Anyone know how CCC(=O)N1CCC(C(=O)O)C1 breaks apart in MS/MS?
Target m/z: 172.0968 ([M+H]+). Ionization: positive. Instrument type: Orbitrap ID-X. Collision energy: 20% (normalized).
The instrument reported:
strong (>30%): 98.0597 [C5H8NO+] 116.0703 [C5H10NO2+]
medium (5-30%): 57.0332 [C3H5O+] 172.0968 [C8H14NO3+]
weak (<5%): 70.0648 [C4H8N+] 154.0861 [C8H12NO2+]
